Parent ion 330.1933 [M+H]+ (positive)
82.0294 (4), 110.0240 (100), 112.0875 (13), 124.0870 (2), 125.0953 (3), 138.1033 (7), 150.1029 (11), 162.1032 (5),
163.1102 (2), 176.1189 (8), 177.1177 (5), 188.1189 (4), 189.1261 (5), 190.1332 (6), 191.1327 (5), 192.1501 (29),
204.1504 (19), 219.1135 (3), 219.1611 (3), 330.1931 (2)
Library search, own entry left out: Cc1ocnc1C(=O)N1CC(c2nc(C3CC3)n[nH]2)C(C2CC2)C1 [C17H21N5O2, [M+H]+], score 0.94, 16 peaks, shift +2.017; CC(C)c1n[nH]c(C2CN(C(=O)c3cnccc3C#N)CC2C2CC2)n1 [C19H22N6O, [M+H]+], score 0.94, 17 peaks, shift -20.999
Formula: C17H23N5O2
Which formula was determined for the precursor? C17H24N5O2+
List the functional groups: amide; pyrrolidine
Compound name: 5-[(3R,4R)-4-cyclopropyl-1-(2-methyl-1,3-oxazole-4-carbonyl)pyrrolidin-3-yl]-3-(propan-2-yl)-1H-1,2,4-triazole
Proposed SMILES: Cc1nc(C(=O)N2CC(c3nc(C(C)C)n[nH]3)C(C3CC3)C2)co1
Which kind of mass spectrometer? Bruker timsTOF Pro 2
CE: 40 eV
Collision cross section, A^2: 177.9
